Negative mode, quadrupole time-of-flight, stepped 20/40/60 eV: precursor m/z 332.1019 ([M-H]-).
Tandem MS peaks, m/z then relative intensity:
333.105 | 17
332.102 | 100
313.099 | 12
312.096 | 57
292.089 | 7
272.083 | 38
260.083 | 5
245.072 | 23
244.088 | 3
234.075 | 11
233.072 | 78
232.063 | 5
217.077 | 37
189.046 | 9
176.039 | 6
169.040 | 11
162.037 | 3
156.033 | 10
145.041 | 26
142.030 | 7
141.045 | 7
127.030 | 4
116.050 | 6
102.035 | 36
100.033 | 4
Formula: C17H14F3N3O
Putative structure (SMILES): c1ccc(CNc2ccccc2C(=O)NCC(F)(F)F)c(C#N)c1
